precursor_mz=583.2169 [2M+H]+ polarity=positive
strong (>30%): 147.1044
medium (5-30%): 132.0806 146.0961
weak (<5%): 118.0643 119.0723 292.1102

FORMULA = C14H17N3O2S
SMILES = c12ccccc1CCCCN2S(=O)(=O)c1cn(C)cn1
INSTRUMENT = Bruker timsTOF Pro 2
COLLISION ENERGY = 60 eV
CCS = 223.4
